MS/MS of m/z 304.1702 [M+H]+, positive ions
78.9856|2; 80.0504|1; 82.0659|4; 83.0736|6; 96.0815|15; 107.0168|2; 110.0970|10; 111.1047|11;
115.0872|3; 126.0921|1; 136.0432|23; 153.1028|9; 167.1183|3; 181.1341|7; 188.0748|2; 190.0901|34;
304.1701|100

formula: C13H25N3O3S
fragments: 190.0901 C8H16NO2S+; 136.0432 C4H10NO2S+; 111.1047 C7H13N+; 110.0970 C7H12N+; 96.0815 C6H10N+
groups: sulfone, tertiary amine, urea, piperidine
smiles: CCN1CCN(C2CCN(CCS(C)(=O)=O)CC2)C1=O
name: 1-ethyl-3-[1-(2-methanesulfonylethyl)piperidin-4-yl]imidazolidin-2-one
instrument: Bruker timsTOF Pro 2
collision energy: stepped 20/40/60 eV
